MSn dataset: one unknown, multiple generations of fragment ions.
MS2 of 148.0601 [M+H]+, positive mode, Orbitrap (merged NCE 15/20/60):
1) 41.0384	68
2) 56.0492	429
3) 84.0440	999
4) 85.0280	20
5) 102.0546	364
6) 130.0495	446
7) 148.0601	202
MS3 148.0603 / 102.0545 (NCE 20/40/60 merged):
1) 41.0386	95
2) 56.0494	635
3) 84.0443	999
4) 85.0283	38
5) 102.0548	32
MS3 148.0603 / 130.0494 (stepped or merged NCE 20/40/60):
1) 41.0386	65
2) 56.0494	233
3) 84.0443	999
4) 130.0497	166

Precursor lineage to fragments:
C5H10NO4+, minus CH2O2 gives C4H8NO2+
C5H10NO4+, minus H2O gives C5H8NO3+
1. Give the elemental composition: C5H9NO4
2. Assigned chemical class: Carboxylic acids and derivatives / Amino acids, peptides, and analogues
3. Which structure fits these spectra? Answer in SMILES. NC(CCC(=O)O)C(=O)O
4. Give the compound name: L-glutamic acid
5. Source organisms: Caenorhabditis elegans, Pisum sativum, Escherichia coli, Vicia faba and 21 more
